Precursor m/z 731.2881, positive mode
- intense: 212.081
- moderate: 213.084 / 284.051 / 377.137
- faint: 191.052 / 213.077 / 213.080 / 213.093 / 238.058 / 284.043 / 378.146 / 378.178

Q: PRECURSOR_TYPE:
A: [2M+Na]+
Q: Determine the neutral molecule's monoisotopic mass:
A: 354.1492
Q: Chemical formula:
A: C19H19FN4O2
Q: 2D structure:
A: CN(Cc1nc2ccccc2c(=O)[nH]1)C(=O)NCCc1ccccc1F
Q: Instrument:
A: Bruker timsTOF Pro 2
Q: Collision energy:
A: 60 eV
Q: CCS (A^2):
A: 250.1
